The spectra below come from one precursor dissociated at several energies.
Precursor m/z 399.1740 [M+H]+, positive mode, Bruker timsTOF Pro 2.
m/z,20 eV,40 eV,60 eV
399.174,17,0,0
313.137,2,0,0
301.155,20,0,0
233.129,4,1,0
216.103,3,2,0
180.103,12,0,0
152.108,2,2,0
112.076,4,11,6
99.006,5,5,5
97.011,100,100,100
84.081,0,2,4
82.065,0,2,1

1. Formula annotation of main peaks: 301.155 C17H21N2O3+; 180.103 C10H14NO2+; 112.076 C6H10NO+; 97.011 C5H5S+
2. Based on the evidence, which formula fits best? C22H26N2O3S
3. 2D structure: COc1ccc(N(Cc2cccs2)C(=O)C2CCN(C(=O)C3CC3)CC2)cc1
